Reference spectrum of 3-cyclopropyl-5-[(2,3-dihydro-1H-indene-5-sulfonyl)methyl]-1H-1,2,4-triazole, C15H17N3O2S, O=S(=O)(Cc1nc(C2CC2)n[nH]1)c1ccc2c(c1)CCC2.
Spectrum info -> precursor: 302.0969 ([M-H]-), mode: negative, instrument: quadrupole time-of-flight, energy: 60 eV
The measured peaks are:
63.9635, 1000 "O2S-";
117.0723, 310 "C9H9-";
133.0641, 132;
133.0774, 49;
181.0324, 224 "C9H9O2S-";
182.0413, 45
